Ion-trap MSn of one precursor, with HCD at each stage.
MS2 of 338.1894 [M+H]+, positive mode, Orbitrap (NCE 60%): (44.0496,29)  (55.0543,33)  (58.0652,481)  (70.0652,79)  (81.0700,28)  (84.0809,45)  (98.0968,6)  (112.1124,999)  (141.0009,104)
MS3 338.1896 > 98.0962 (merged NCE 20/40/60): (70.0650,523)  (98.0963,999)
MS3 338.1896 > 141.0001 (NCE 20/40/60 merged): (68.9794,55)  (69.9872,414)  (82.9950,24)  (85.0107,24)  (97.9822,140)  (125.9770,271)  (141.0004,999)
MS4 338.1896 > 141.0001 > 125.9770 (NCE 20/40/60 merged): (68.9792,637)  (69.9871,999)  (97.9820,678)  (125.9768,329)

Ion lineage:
C17H28N3O2S+ -(C11H16N2O2S)-> C6H12N+
C17H28N3O2S+ -(C11H23N3)-> C6H5O2S+ -(CH3)-> C5H2O2S+
Formula: C17H27N3O2S
Smiles: COc1ccsc1C(=O)N1CCN(CC2CCCCN2C)CC1
